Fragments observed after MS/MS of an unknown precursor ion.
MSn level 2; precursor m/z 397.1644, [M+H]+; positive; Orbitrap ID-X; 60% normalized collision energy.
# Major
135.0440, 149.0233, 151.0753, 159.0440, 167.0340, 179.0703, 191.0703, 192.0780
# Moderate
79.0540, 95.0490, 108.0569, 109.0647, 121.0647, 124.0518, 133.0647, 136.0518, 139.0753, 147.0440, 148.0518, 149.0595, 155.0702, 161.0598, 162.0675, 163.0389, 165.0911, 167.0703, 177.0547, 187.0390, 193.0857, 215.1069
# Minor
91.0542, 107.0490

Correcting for [M+H]+, the parent compound comes out at 397.1644 - 1.0073 = 396.1571 Da.
Candidates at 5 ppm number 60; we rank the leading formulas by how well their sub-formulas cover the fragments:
C21H26F2O3S +0.1 ppm, 100%
C23H24O6 -0.4 ppm, 100%
C18H25ClN4O4 +1.7 ppm, 100%
C16H24N6O4S -2.1 ppm, 100%
Equal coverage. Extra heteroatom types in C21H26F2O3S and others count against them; C23H24O6 stands (-0.4 ppm, RDBE 12).
With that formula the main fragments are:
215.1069 C14H15O2+, loss of C9H10O4
192.0780 C11H12O3+, loss of C12H13O3
191.0703 C11H11O3+, loss of C12H14O3
179.0703 C10H11O3+, loss of C13H14O3
177.0547 C10H9O3+, loss of C13H16O3
159.0440 C10H7O2+, loss of C13H18O4
151.0753 C9H11O2+, loss of C14H14O4
149.0233 C8H5O3+, loss of C15H20O3
135.0440 C8H7O2+, loss of C15H18O4
Identified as Dihydrorotenone (C23H24O6); SMILES: COc1cc2c(cc1OC)C1C(=O)c3ccc4c(c3OC1CO2)CC(C(C)C)O4
Isomers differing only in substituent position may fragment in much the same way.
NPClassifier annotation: Shikimates and Phenylpropanoids; Isoflavonoids
